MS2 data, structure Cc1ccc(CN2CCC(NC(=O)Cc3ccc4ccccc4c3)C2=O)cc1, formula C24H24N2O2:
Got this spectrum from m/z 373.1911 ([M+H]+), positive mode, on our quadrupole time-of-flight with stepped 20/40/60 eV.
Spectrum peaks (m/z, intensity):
77.039 <0.035>, 79.054 <0.038>, 105.070 <1.000>, 115.055 <0.042>, 141.070 <0.294>, 205.134 <0.574>, 355.180 <0.051>, 373.191 <0.140>
